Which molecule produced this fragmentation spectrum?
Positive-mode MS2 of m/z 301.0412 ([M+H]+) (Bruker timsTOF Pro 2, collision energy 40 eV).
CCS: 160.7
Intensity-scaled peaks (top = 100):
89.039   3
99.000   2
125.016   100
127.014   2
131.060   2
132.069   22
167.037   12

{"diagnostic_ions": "125.016 = chlorobenzyl", "formula": "C12H13ClN2O3S", "rdbe": "7", "groups": "benzene ring, aryl chloride", "smiles": "CS(=O)(=O)CCc1nc(Cc2ccccc2Cl)no1", "name": "3-[(2-chlorophenyl)methyl]-5-(2-methanesulfonylethyl)-1,2,4-oxadiazole"}
